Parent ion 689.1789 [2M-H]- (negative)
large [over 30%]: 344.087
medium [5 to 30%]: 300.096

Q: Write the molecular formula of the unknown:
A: C14H14F3N3O4
Q: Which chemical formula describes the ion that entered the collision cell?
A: C28H27F6N6O8-
Q: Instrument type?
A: Bruker timsTOF Pro 2
Q: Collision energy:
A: 20 eV
Q: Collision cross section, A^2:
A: 260.5
